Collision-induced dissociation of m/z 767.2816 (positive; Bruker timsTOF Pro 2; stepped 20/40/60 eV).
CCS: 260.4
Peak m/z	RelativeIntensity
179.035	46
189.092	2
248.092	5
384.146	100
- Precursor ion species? [2M+H]+
- Computed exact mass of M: 383.1369
- Predicted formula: C21H21NO6
- formula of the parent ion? C42H43N2O12+
- What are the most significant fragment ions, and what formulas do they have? 384.146 C21H22NO6+; 248.092 C13H14NO4+; 179.035 C9H7O4+
- What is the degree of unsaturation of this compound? 12
- Translate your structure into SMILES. O=C(O)COc1ccc(C(=O)N2CCCC2c2cccc3c2OCCO3)cc1
